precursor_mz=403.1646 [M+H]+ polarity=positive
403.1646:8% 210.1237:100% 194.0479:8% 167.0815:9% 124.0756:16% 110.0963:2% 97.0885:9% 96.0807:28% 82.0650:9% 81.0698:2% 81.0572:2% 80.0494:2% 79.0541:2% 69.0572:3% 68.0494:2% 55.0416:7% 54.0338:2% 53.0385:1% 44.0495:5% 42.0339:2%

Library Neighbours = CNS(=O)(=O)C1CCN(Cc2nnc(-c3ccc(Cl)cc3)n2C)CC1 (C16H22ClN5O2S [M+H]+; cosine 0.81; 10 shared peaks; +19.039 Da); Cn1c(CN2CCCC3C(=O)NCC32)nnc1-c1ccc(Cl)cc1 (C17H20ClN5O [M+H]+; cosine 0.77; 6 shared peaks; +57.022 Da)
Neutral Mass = 402.1571
Formula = C19H23ClN6O2
Fragments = 210.1237 C10H16N3O2+, 167.0815 C8H11N2O2+, 124.0756 C7H10NO+, 97.0885 C6H11N+, 96.0807 C6H10N+
Groups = imide, tertiary amine, urea, benzene ring, piperidine, aryl chloride
Smiles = c1(Cl)ccc(-c2nnc(CN3CCC(C4(C)NC(=O)NC4=O)CC3)n2C)cc1
Instrument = Orbitrap ID-X, MSn scans merged into one pseudo-MS2
Collision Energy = NCE 20/30/40/60 merged
